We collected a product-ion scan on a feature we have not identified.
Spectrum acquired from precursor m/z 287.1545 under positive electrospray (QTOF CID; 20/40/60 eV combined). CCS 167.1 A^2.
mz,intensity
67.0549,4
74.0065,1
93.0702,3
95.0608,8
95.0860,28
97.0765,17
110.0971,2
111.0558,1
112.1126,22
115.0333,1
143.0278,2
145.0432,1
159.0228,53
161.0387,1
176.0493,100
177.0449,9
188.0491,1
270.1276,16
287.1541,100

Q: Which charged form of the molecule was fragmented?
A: [M+H]+
Q: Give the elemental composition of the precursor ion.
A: C12H23N4O2S+
Q: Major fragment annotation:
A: 270.1276 C12H20N3O2S+; 176.0493 C5H10N3O2S+; 159.0228 C5H7N2O2S+; 112.1126 C7H14N+; 97.0765 C5H9N2+; 95.0860 C7H11+; 95.0608 C5H7N2+; 67.0549 C5H7+
Q: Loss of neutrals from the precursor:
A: H3N (ammonia) to 270.1276
Q: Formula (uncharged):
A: C12H22N4O2S
Q: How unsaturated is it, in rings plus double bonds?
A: 4
Q: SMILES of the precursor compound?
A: Cc1nc(S(=O)(=O)NC2CCCCC2CN)cn1C
Q: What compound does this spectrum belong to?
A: N-[2-(aminomethyl)cyclohexyl]-1,2-dimethyl-1H-imidazole-4-sulfonamide
